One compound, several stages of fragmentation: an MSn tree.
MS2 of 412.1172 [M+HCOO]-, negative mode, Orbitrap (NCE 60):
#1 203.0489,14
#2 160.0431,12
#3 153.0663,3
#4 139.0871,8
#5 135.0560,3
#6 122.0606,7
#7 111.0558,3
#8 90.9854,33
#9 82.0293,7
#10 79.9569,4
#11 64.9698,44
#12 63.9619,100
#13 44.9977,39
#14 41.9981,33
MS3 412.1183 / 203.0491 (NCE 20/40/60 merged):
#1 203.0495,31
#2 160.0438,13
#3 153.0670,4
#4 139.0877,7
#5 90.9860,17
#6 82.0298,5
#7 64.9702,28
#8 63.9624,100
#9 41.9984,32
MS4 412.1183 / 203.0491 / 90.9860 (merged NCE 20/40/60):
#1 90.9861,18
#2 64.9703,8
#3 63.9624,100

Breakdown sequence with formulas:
C17H22N3O7S-, minus C10H11NO4 gives C7H11N2O3S-, minus C5H8N2O gives C2H3O2S-
Formula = C16H21N3O5S
Name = N2-[(4-methoxyphenyl)methyl]-5,5-dioxo-5lambda6-thia-2-azaspiro[3.4]octane-2,8-dicarboxamide
Smiles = S1(=O)(=O)CCC(C(N)=O)C12CN(C(=O)NCc1ccc(OC)cc1)C2
